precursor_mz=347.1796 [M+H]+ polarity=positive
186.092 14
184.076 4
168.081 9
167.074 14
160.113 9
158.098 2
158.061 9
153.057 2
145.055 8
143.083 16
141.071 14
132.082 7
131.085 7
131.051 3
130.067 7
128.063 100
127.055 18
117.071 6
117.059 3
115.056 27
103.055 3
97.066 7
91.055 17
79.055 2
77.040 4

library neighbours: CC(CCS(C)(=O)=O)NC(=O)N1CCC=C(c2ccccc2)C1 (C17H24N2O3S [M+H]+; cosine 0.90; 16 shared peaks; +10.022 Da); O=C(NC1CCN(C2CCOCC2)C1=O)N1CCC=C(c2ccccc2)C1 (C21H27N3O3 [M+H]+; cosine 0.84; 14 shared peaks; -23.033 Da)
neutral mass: 346.1715
candidate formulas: C11H28ClFN6OS (+1.6 ppm), C19H26N2O2S (+2.4 ppm), C17H31O3PS (-2.4 ppm), C16H25ClF2N4 (-3.6 ppm), C11H25ClF2N6O2 (+8.0 ppm); 56 CHNOPSFCl formulas within 10 ppm
formula: C19H26N2O2S
groups: urea, thioether, benzene ring
smiles: CSC1(CNC(=O)N2CCC=C(c3ccccc3)C2)CCOCC1
name: N-{[4-(methylsulfanyl)oxan-4-yl]methyl}-5-phenyl-1,2,3,6-tetrahydropyridine-1-carboxamide
instrument: Bruker timsTOF Pro 2
collision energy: 60 eV
ccs: 189.7
